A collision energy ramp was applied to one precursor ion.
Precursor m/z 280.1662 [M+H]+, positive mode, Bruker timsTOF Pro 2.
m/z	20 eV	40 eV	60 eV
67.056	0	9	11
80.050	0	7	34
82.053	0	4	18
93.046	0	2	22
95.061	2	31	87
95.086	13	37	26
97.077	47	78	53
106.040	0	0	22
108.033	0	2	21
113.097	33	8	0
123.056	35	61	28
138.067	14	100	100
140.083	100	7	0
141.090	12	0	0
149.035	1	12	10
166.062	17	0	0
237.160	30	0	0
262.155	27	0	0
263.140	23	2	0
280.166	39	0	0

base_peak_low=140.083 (C6H10N3O+); base_peak_high=138.067 (C6H8N3O+)
{"fragments": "263.140 C14H19N2O3+; 262.155 C14H20N3O2+; 237.160 C13H21N2O2+; 166.062 C7H8N3O2+; 149.035 C7H5N2O2+; 141.090 C8H13O2+; 140.083 C6H10N3O+; 138.067 C6H8N3O+", "formula": "C14H21N3O3", "smiles": "CCC1OCCCC1C(=O)Nc1cc(C(N)=O)n(C)c1"}
